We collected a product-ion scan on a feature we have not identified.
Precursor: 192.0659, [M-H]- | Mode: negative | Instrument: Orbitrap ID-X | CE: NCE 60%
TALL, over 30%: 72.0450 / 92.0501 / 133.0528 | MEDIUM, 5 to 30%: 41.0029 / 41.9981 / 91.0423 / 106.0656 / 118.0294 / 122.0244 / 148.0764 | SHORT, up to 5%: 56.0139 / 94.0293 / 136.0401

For [M-H]- the neutral molecule weighs 192.0659 + 1.0073 = 193.0732.
Accurate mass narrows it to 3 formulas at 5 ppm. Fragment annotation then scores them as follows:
C5H12ClN5O +0.7 ppm, 38%
C8H13F2NS -2.6 ppm, 32%
C10H11NO3 -3.7 ppm, 100%
Peak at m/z 92.0501: consistent with C6H6N- from C10H11NO3, impossible for C5H12ClN5O.
Preferred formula C10H11NO3 -- -3.7 ppm, RDBE 6, strongest fragment support.
Candidate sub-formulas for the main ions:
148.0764 C9H10NO-, loss of carbon dioxide (CO2)
133.0528 C8H7NO-, loss of C2H3O2
118.0294 C7H4NO-, loss of C3H6O2
106.0656 C7H8N-, loss of C3H2O3
92.0501 C6H6N-, loss of C4H4O3
91.0423 C6H5N-, loss of C4H5O3
72.0450 C3H6NO-, loss of C7H4O2
41.9981 CNO-, loss of C9H10O2; cyanate
41.0029 C2HO-, loss of C8H9NO2
Bond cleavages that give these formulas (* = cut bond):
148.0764 *c1ccc(N(C)C(C)=O)cc1
106.0656 *c1ccc(N(*)C)cc1
72.0450 *N(C)C(C)=O
The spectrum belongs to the C10H11NO3 compound CC(=O)N(C)c1ccc(C(=O)O)cc1.
